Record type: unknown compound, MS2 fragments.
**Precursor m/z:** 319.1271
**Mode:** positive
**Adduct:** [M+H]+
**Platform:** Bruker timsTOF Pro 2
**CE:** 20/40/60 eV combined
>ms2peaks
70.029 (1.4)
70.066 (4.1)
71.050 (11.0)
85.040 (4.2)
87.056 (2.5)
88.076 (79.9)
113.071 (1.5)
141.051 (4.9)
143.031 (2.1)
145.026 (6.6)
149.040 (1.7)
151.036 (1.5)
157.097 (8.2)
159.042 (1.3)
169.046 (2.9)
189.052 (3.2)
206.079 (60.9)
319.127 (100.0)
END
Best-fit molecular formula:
C14H17F3N2O3
Can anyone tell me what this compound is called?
3-(oxolan-3-yl)-1-{2-[4-(trifluoromethyl)phenoxy]ethyl}urea
Proposed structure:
O=C(NCCOc1ccc(C(F)(F)F)cc1)NC1CCOC1
